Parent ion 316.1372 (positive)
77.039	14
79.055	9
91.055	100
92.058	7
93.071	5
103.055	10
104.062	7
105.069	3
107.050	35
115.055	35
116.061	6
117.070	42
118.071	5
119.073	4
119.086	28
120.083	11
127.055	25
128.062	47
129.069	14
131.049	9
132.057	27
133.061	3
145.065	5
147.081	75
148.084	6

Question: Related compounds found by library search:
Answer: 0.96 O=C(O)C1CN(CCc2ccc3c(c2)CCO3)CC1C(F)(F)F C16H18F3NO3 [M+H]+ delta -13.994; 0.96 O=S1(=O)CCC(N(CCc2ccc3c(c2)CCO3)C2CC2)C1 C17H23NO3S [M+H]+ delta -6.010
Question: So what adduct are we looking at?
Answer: [M+H]+
Question: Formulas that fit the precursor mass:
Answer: C11H21N7S2 (-0.2 ppm), C18H21NO2S (+2.0 ppm), C9H22ClN5O5 (-3.2 ppm), C12H23F2NO4S (-5.3 ppm); 41 CHNOPSFCl formulas within 10 ppm
Question: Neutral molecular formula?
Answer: C18H21NO2S
Question: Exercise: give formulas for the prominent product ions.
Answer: 147.081 C10H11O+, 128.062 C10H8+, 91.055 C7H7+
Question: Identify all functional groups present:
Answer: aniline nitrogen; benzene ring
Question: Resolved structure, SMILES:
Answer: CS(=O)Cc1cccc(NCCc2ccc3c(c2)CCO3)c1
Question: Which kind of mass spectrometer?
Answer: Bruker timsTOF Pro 2
Question: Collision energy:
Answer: 60 eV
Question: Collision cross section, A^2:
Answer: 175.8
